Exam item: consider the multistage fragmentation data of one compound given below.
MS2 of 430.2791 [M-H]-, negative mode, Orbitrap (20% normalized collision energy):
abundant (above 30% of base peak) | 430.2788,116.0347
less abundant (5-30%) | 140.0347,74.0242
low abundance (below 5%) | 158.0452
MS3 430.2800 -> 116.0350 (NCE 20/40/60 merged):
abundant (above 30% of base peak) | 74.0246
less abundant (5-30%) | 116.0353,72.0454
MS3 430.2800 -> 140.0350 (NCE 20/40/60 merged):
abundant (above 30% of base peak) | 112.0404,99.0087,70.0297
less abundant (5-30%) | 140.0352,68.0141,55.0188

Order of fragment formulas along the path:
C22H40NO7- -(C18H34O4)-> C4H6NO3-
C22H40NO7- -(C16H34O4)-> C6H6NO3-
Which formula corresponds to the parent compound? C22H41NO7. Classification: Sphingolipids / Ceramides. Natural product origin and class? Fatty acids / Sphingolipids / Sphingoid bases. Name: Sphingofungin D. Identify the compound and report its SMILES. CCCCCCC(O)CCCCCCC=CC(O)C(O)C(O)C(NC(C)=O)C(=O)O. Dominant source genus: Aspergillus.
